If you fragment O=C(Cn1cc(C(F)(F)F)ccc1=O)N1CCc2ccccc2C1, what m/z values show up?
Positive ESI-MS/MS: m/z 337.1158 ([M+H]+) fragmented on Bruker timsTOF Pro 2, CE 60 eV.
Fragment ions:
Mass;Height
101.0186;2
105.0702;8
109.0533;2
117.0705;5
126.0154;3
128.0311;7
134.0968;9
146.0217;27
148.0377;100
176.0329;8
